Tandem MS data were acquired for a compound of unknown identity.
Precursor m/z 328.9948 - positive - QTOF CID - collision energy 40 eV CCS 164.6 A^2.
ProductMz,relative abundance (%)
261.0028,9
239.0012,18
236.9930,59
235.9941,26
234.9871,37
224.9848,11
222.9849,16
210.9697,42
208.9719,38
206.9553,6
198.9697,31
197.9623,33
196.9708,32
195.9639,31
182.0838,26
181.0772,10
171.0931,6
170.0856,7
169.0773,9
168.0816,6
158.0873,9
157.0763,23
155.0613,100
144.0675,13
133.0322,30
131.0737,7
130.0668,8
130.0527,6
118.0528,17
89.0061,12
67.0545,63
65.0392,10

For [M+H]+ the neutral molecule weighs 328.9948 - 1.0073 = 327.9875.
Elemental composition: C12H13BrN2O2S, -1.8 ppm, RDBE 7.
Major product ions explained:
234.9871 C10H8BrN2+, loss of C2H6O2S
208.9719 C8H6BrN2+, loss of C4H8O2S
196.9708 C7H6BrN2+, loss of C5H8O2S
195.9639 C7H5BrN2+, loss of C5H9O2S
155.0613 C10H7N2+, loss of C2H7BrO2S
133.0322 C5H9O2S+, loss of C7H5BrN2
67.0545 C5H7+, loss of C7H7BrN2O2S
Fragmentation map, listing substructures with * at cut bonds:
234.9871 *CC(*)CNc1ccc(Br)cc1C#N
208.9719 *CNc1ccc(Br)cc1C#N
196.9708 *Nc1ccc(Br)cc1C#N
195.9639 *Nc1ccc(Br)cc1C#N
Solution: 5-bromo-2-{[(1,1-dioxo-1lambda6-thiolan-2-yl)methyl]amino}benzonitrile (C12H13BrN2O2S), SMILES Brc1ccc(NCC2CCCS2(=O)=O)c(C#N)c1.
The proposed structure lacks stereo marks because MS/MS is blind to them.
